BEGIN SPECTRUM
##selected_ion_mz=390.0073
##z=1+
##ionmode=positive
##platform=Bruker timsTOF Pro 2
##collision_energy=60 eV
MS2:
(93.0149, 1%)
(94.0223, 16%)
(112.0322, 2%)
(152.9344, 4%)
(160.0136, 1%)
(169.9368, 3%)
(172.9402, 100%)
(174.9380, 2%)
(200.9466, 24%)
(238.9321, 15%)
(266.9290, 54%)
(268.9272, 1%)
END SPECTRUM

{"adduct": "[M+H]+", "formula": "C14H11BrF3N3O2", "smiles": "O=C(c1ccc(Br)c(OC(F)(F)F)c1)N1CCCc2n[nH]cc21"}
